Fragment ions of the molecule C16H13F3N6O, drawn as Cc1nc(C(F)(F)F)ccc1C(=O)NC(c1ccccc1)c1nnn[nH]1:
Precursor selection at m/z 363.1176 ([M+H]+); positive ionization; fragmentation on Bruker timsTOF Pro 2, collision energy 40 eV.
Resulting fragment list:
305.0903 / 11 | 229.0587 / 5 | 214.0591 / 8 | 205.0594 / 4 = C8H8F3N2O+ | 188.0323 / 100 = C8H5F3NO+ | 160.0374 / 63 = C7H5F3N+ | 140.0309 / 6 = C7H4F2N+ | 106.0656 / 9 = C7H8N+
